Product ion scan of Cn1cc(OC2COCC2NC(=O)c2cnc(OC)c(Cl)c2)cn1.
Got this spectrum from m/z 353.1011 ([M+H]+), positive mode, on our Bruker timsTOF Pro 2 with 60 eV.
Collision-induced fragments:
Peak m/z, abundance, annotation
170.001, 1.00, C7H5ClNO2+
72.984, 0.83, 
142.006, 0.66, C6H5ClNO+
114.011, 0.58, C5H5ClN+
126.983, 0.56, 
98.987, 0.27, C4H2ClN+
86.999, 0.25, 
78.034, 0.15, C5H4N+
Ion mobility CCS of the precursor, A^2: 184.6
